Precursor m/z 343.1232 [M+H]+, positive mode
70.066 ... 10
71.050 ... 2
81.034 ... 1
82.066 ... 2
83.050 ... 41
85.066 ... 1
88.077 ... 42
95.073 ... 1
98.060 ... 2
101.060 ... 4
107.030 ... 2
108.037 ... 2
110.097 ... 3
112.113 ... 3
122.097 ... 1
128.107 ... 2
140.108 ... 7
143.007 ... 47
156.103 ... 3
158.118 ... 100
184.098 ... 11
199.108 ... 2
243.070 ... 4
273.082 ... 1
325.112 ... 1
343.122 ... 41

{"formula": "C16H20ClFN2O3", "smiles": "CC1CN(C(=O)NCc2ccc(Cl)cc2F)CC2(CCOC2)O1", "instrument": "Bruker timsTOF Pro 2", "collision_energy": "stepped 20/40/60 eV", "ccs": "179.5"}
